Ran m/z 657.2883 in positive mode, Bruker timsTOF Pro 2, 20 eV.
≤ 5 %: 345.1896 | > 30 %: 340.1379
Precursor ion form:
[2M+Na]+
Proposed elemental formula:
C15H19N5O3
